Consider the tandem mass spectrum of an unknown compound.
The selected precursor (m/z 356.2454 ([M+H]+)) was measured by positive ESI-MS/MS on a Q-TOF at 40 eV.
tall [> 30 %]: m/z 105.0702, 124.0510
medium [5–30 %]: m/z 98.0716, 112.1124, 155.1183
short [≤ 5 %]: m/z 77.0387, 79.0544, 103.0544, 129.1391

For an [M+H]+ ion, the uncharged species has mass 356.2454 - 1.0073 = 355.2381 Da.
Candidates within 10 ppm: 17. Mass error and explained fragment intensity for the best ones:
C17H30FN5O2 -0.6 ppm, 100%
C18H34N3O2P -2.1 ppm, 100%
C20H29N5O +2.6 ppm, 100%
C19H34ClN3O -2.6 ppm, 99%
C17H33N5OS -6.9 ppm, 100%
Candidate C20H29N5O preferred (+2.6 ppm, RDBE 9); candidates such as C17H30FN5O2 achieve the same coverage only with more heteroatom kinds.
Key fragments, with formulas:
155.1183 C8H15N2O+, loss of C12H15N3
124.0510 C5H6N3O+, loss of C15H24N2
112.1124 C7H14N+, loss of C13H16N4O
105.0702 C8H9+, loss of C12H21N5O
98.0716 C4H8N3+, loss of C16H22N2O
For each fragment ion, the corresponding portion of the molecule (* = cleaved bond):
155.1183 *C(=O)NCC1CCN(C)CC1
124.0510 *C(=O)Nc1nn(*)cc1C
112.1124 *CC1CCN(C)CC1
105.0702 *C(C)c1ccccc1
Formula C20H29N5O - structure Cc1cn(C(C)c2ccccc2)nc1NC(=O)NCC1CCN(C)CC1.
